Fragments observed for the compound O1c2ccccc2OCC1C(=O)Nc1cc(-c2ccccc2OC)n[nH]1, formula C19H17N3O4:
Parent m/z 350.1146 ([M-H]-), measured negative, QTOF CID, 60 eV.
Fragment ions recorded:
Dominant: 93.034 [C6H5O-], 109.029 [C6H5O2-]
Intermediate: 108.021 [C4H2N3O-], 199.039, 121.029 [C7H5O2-], 200.046 [C10H6N3O2-], 173.059, 185.060
Minor: 117.034 [C8H5O-], 91.019 [C6H3O-], 118.030 [C7H4NO-]
